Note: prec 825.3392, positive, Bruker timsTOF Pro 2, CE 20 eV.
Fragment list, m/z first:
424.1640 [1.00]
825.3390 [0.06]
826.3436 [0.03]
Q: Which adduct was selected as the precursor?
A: [2M+Na]+
Q: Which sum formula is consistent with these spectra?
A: C24H23N3O3
Q: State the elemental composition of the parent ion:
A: C48H46N6NaO6+
Q: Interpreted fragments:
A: 424.1640 C24H23N3NaO3+
